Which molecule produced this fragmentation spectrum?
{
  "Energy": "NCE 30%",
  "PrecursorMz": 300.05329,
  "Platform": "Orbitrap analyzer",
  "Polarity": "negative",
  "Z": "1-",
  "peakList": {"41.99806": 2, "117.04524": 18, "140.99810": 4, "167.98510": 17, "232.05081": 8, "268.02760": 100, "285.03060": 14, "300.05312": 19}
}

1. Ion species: [M-H]-
2. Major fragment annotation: 285.03060 C14H8ClN3O2-; 268.02760 C14H7ClN3O-; 232.05081 C14H6N3O-; 167.98510 C7H3ClNO2-; 117.04524 C7H5N2-
3. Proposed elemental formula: C15H12ClN3O2
4. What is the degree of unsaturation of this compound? 11
5. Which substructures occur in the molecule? amide; methoxy; benzene ring; pyrazole; aryl chloride
6. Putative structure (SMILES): COc1ccc(Cl)cc1NC(=O)c1n[nH]c2ccccc12
